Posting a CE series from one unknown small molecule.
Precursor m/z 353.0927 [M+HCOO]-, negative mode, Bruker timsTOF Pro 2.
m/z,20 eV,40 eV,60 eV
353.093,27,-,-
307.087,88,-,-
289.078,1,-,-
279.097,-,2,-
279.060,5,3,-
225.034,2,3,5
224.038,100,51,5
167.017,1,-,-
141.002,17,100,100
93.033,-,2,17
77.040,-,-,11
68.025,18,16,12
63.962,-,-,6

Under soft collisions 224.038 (C10H10NO3S-) leads; under hard collisions 141.002 (C6H5O2S-) leads.
Neutral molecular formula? C13H16N4O3S
Structure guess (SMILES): O=S(=O)(c1ccccc1)N1CCC(O)(Cn2ccnn2)C1
Name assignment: 1-(benzenesulfonyl)-3-[(1H-1,2,3-triazol-1-yl)methyl]pyrrolidin-3-ol
